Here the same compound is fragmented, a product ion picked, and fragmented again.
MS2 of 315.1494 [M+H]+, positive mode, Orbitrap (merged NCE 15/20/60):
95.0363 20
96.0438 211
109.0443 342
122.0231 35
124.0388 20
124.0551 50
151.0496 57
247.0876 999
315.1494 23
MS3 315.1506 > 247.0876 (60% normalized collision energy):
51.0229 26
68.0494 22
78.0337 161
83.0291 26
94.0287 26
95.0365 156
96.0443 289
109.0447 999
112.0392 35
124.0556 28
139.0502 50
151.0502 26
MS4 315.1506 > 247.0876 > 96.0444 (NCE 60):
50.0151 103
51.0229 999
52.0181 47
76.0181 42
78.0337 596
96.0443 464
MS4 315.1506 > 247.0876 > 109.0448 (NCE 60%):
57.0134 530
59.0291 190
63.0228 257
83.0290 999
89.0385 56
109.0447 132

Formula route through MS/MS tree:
C18H20FN2O2+ -(C5H8)-> C13H12FN2O2+ -(C8H6FNO)-> C5H6NO+
C18H20FN2O2+ -(C5H8)-> C13H12FN2O2+ -(C6H6N2O2)-> C7H6F+
1. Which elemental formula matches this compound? C18H19FN2O2
2. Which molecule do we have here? 2-(cyclopentyloxy)-N-(4-fluorobenzyl)isonicotinamide
3. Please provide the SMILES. O=C(NCc1ccc(F)cc1)c1ccnc(OC2CCCC2)c1
